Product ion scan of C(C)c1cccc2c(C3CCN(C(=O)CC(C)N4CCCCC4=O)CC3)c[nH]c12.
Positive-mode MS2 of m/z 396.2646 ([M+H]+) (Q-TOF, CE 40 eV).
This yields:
Abundant (above 30% of base peak):
126.0917 [C7H12NO+]; 168.1023 [C9H14NO2+]; 100.0762 [C5H10NO+]
Less abundant (5-30%):
98.0971 [C6H12N+]; 229.1703 [C15H21N2+]
Low abundance (below 5%):
69.0343 [C4H5O+]
